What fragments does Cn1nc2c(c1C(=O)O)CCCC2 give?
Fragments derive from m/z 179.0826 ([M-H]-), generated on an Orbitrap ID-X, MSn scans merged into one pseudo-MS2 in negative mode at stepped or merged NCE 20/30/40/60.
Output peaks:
mz,intensity
66.0344,131
82.0658,63
106.0659,55
118.0659,39
135.0923,999
179.0822,227
